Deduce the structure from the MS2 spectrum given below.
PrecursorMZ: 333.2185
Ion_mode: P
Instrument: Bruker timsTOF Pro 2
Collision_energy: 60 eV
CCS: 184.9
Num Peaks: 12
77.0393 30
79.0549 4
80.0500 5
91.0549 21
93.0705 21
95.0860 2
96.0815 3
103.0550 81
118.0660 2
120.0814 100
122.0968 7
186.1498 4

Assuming [M+H]+, subtracting the adduct gives 333.2185 - 1.0073 = 332.2112 Da for the neutral.
Within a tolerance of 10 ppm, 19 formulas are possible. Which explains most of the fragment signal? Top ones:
C12H28N8OS +1.6 ppm, 70%
C19H28N2O3 +3.7 ppm, 100%
C17H25FN6 -3.8 ppm, 99%
m/z 186.1498 fits C19H28N2O3 (as C10H20NO2+) and rules out C17H25FN6.
The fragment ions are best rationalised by C19H28N2O3 (delta +3.7 ppm, RDBE 7).
Fragment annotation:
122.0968 C8H12N+, loss of C11H17NO3
120.0814 C8H10N+, loss of C11H19NO3; phenylalanine immonium
103.0550 C8H7+, loss of C11H22N2O3
93.0705 C7H9+, loss of C12H20N2O3
91.0549 C7H7+, loss of C12H22N2O3; benzyl/tropylium
80.0500 C5H6N+, loss of C14H23NO3
77.0393 C6H5+, loss of C13H24N2O3; phenyl
Confirmed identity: (2S)-2-amino-1-{1-ethoxy-3-hydroxy-7-azaspiro[3.5]nonan-7-yl}-3-phenylpropan-1-one, C19H28N2O3, CCOC1CC(O)C12CCN(C(=O)C(N)Cc1ccccc1)CC2
Heads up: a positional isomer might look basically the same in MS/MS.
